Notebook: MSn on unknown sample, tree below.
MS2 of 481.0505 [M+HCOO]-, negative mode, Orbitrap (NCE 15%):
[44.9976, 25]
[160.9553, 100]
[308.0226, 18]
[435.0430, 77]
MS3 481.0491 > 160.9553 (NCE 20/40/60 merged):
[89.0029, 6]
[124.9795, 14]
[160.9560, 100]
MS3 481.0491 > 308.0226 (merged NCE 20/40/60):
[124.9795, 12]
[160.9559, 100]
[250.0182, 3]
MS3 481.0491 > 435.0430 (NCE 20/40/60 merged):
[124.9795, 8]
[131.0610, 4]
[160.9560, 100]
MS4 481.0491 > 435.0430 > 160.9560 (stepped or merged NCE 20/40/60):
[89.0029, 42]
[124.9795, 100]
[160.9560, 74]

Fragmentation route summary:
C20H19Cl2N4O4S- -(CH2O2)-> C19H17Cl2N4O2S- -(C13H14N4OS)-> C6H3Cl2O-
Q: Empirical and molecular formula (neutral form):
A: C19H18Cl2N4O2S
Q: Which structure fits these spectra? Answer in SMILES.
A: CSc1nnc(CNC(=O)COc2ccc(Cl)cc2Cl)n1-c1cccc(C)c1
